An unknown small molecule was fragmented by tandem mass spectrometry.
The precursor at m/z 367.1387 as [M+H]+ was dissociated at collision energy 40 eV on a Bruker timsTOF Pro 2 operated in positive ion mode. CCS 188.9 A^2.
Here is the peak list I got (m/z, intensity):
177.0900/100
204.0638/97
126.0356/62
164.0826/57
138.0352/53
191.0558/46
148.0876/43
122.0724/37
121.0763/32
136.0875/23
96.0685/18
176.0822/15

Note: [M+H]+ assumed; M = 367.1387 - 1.0073 = 366.1314 Da.
Elemental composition C17H17F3N4O2 (+2.9 ppm, RDBE 10), picked from 100 formulas within 10 ppm.
Fragments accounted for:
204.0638 C9H9F3NO+, loss of C8H9N3O
176.0822 C9H10N3O+, loss of C8H8F3NO
138.0352 C7H5FNO+, loss of C10H13F2N3O
96.0685 C5H8N2+, loss of C12H10F3N2O2
Substructures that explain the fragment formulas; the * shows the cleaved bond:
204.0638 *CNc1ccc(F)cc1OCC(F)F
176.0822 *Cc1cc(-c2cnn(C)c2C)no1
96.0685 *c1cnn(C)c1C
Answer: 2-(2,2-difluoroethoxy)-N-{[3-(1,5-dimethyl-1H-pyrazol-4-yl)-1,2-oxazol-5-yl]methyl}-4-fluoroaniline; C17H17F3N4O2; Cc1c(-c2cc(CNc3ccc(F)cc3OCC(F)F)on2)cnn1C
